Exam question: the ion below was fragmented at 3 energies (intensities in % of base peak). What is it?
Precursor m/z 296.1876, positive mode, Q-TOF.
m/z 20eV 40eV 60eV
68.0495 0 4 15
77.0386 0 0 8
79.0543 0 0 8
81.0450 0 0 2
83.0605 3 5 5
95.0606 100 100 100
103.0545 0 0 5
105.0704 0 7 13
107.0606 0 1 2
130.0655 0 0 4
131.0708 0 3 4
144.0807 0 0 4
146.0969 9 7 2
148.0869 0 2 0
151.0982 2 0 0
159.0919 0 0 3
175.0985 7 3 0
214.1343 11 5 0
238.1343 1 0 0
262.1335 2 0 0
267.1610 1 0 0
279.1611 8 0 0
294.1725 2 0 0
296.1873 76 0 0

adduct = [M+H]+
fragments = 214.1343 C13H16N3+, 105.0704 C8H9+, 95.0606 C5H7N2+
formula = C17H21N5
smiles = Cc1ccc(C)c(-n2ncc(NCc3cn(C)cn3)c2C)c1
